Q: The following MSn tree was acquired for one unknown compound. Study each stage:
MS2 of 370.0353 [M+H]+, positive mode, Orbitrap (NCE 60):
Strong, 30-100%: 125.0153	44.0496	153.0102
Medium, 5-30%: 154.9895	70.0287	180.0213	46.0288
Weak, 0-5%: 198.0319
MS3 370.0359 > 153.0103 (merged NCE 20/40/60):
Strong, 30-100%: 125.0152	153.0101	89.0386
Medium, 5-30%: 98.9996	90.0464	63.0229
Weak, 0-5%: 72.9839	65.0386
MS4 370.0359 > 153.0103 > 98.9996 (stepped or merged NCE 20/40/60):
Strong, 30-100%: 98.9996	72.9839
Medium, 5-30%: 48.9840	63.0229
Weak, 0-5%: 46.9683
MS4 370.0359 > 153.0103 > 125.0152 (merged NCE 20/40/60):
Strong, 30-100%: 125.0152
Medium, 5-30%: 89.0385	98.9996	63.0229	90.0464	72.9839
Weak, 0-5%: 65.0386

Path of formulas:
C15H14Cl2N3O4+ -(C7H8ClN3O3)-> C8H6ClO+ -(C3H2O)-> C5H4Cl+
C15H14Cl2N3O4+ -(C7H8ClN3O3)-> C8H6ClO+ -(CO)-> C7H6Cl+
{"formula": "C15H13Cl2N3O4", "smiles": "NCCOc1ccc(Cl)cc1C(=O)Nc1ccc([N+](=O)[O-])cc1Cl"}
